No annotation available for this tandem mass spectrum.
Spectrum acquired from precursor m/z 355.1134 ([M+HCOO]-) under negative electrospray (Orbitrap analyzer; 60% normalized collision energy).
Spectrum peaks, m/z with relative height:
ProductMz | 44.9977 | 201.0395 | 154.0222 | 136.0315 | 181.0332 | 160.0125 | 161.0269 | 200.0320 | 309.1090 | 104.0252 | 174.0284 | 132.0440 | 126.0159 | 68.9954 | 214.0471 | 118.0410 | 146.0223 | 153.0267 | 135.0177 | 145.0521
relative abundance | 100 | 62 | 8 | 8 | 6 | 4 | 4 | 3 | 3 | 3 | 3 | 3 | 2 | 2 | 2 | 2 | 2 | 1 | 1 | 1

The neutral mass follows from [M+HCOO]- as 355.1134 - 44.9982 = 310.1152 Da.
19 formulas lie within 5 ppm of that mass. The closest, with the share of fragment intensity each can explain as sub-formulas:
C15H19FN2O2S +0.2 ppm, 89%
C13H13F3N6 -0.6 ppm, 100%
C8H19FN8S2 -2.0 ppm, 90%
C10H14F4N6O -4.3 ppm, 95%
C10H14N8O4 +4.5 ppm, 94%
Since C13H13F3N6 explains more fragment intensity than any rival, it was chosen (-0.6 ppm, RDBE 9).
Assigned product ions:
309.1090 C13H12F3N6-, loss of formic acid from the adduct (CH2O2)
201.0395 C7H4F3N4-, loss of C7H10N2O2
181.0332 C7H3F2N4-, loss of C7H11FN2O2
161.0269 C7H2FN4-, loss of C7H12F2N2O2
Cleaved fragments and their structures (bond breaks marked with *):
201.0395 *Nc1nccn2nc(C(F)(F)F)cc12
Final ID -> Cn1cc(CCNc2nccn3nc(C(F)(F)F)cc23)cn1 | C13H13F3N6
